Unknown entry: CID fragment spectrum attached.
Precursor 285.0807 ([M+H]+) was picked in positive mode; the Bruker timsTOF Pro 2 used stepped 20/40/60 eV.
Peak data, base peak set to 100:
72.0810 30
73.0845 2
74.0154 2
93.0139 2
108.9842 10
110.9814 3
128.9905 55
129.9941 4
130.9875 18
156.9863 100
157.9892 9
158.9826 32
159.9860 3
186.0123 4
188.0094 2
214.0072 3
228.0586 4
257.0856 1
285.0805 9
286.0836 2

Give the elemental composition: C13H14ClFN2O2. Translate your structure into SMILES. CC1(C)CNC(=O)CN1C(=O)c1ccc(F)c(Cl)c1.
